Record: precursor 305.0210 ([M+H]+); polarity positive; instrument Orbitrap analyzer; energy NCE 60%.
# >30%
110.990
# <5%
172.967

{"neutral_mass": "304.0140", "candidate_formulas": "C19H3F3O (+0.4 ppm), C12H11F2O3PS (+0.9 ppm), C14H9FN2OS2 (-1.0 ppm), C9H9F4O5P (+4.4 ppm), C8H6ClFN6O4 (+4.7 ppm); 42 CHNOPSFCl formulas within 5 ppm", "formula": "C14H9FN2OS2", "groups": "amide, benzene ring, thiophene, thiazole, aryl fluoride", "smiles": "O=C(Nc1nc(-c2ccc(F)cc2)cs1)c1cccs1"}
